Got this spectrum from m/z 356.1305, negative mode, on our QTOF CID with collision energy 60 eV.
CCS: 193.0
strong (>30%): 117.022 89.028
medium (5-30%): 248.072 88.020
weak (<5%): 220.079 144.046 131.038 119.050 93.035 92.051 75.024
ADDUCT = [M-H]-
NEUTRAL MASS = 357.1376
CANDIDATE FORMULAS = C20H20FNO4 (+0.4 ppm), C17H25Cl2N3O (+0.9 ppm), C12H22ClF6N3 (-8.0 ppm); 69 CHNOPSFCl formulas within 10 ppm
FORMULA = C20H20FNO4
FRAGMENTS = 248.072 C16H10NO2-; 117.022 C7H3NO-
SMILES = c1cc(C(=O)NCC2(c3ccccc3OC)CCC2)c(F)cc1C(=O)O
